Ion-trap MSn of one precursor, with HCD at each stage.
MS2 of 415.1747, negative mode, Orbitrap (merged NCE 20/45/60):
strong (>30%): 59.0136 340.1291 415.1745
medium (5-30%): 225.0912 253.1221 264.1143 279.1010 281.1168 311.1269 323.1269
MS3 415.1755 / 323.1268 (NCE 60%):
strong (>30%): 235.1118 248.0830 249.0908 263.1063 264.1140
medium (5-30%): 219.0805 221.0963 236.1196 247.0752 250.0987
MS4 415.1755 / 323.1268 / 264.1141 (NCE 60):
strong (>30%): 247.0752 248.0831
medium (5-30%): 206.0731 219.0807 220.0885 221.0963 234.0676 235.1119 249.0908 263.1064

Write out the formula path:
C23H27O7-, minus C3H8O3 gives C20H19O4-, minus C2H3O2 gives C18H16O2-
{"adduct": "[M-H]-", "formula": "C23H28O7", "class": "Steroids and steroid derivatives", "np_class": "Terpenoids > Diterpenoids > Abeoabietane diterpenoids", "smiles": "c12cc(C(C)C)cc(O)c1C1(C)C=CC(=O)C(C)(C(=O)OC)C1C(OC(C)=O)C2O", "reported_from": "Leonurus sibiricus, Chaiturus marrubiastrum"}
